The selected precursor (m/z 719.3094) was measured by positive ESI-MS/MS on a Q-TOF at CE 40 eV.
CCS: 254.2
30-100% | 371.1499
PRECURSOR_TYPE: [2M+Na]+. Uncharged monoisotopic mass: 348.1598. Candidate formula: C17H21FN4O3. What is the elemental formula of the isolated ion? C34H42F2N8NaO6+. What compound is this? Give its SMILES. c1(F)ccc(C)cc1OCC(=O)N(C)CC1OCCC1c1ncn[nH]1.
